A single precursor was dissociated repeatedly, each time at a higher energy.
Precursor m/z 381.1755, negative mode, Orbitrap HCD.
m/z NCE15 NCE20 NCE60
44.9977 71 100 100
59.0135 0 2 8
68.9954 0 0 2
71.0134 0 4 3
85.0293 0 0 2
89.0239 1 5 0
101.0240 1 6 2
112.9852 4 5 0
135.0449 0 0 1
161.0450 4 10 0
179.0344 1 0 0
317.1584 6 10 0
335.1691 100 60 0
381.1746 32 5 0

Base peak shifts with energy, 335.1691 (C15H27O8-) first, then 44.9977 (CHO2-) at the top of the ramp.
1. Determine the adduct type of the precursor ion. [M+HCOO]-
2. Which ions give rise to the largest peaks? 335.1691 C15H27O8-, 44.9977 CHO2-
3. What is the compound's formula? C15H28O8
4. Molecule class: Lipids and lipid-like molecules > Fatty Acyls > Fatty acyl glycosides
5. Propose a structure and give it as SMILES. C=CC(CO)C(CCO)CCOC1OC(CO)C(O)C(O)C1O
